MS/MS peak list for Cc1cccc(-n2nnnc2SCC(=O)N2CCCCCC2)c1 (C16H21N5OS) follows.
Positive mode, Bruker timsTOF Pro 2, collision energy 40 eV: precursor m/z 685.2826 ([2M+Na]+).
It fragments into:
strong (>30%): 195.0698 326.1298 354.1356
medium (5-30%): 120.0793 162.0898 194.0623 227.0248
Collision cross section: 263.2
